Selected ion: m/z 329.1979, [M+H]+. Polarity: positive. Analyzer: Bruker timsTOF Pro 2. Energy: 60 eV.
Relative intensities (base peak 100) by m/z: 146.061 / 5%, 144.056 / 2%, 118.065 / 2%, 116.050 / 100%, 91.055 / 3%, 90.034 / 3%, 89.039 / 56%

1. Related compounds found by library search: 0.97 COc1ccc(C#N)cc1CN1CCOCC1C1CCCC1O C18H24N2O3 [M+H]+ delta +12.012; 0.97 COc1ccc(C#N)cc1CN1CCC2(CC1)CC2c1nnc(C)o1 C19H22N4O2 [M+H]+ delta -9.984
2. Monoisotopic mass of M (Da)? 328.1899
3. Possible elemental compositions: C11H24N10S (0.0 ppm), C13H27F3N4S (-0.7 ppm), C12H30Cl2N6 (-0.8 ppm), C18H24N4O2 (+2.1 ppm), C10H29ClN8S (-5.5 ppm); 29 CHNOPSFCl formulas within 10 ppm
4. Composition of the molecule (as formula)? C18H24N4O2
5. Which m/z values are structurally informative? 91.055 = benzyl/tropylium
6. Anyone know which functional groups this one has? methoxy, tertiary amine, nitrile, urea, benzene ring, piperidine
7. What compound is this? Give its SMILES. COc1ccc(C#N)cc1CN1CCC2C(C1)NC(=O)N2C(C)C
8. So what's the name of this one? 3-{[(3aR,7aS)-2-oxo-1-(propan-2-yl)-octahydro-1H-imidazo[4,5-c]pyridin-5-yl]methyl}-4-methoxybenzonitrile
